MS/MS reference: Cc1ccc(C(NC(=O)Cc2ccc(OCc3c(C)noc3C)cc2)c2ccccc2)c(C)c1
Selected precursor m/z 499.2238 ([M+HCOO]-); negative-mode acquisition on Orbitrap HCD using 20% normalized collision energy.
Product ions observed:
44.9978 100
344.1641 44
453.2166 38
